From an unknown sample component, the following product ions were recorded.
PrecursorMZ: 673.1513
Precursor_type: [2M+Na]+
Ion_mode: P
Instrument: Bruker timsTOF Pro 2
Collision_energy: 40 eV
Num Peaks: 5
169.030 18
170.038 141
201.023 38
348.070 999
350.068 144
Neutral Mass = 325.0806
Precursor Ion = C30H38N2NaO6S4+
Fragments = 348.070 C15H19NNaO3S2+, 170.038 C6H11NaO2S+
Formula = C15H19NO3S2
Rdbe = 7
Groups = thiophene
Smiles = Cc1oc(-c2ccsc2)nc1CS(=O)CC1CCCCO1
Name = 5-methyl-4-{[(oxan-2-yl)methanesulfinyl]methyl}-2-(thiophen-3-yl)-1,3-oxazole
